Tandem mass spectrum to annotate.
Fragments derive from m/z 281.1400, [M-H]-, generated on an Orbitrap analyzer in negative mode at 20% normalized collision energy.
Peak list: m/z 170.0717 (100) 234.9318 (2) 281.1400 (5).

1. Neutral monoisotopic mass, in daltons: 282.1481
2. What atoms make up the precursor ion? C16H17N4O-
3. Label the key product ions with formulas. 170.0717 C10H8N3-
4. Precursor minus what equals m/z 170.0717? C6H9NO
5. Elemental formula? C16H18N4O
6. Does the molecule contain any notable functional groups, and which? urea, benzene ring, pyrimidine
7. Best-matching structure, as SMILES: CC1(NC(=O)Nc2cnc(-c3ccccc3)nc2)CCC1
